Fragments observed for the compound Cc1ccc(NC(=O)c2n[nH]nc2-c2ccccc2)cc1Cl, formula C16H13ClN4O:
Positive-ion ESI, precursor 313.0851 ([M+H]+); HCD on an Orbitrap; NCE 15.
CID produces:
<p m="104.049" h="2"/>, <p m="172.050" h="28"/>, <p m="182.037" h="7"/>, <p m="190.061" h="16"/>, <p m="221.107" h="3"/>, <p m="249.103" h="6"/>, <p m="250.110" h="9"/>, <p m="267.068" h="2"/>, <p m="268.053" h="10"/>, <p m="285.079" h="100"/>, <p m="313.085" h="34"/>
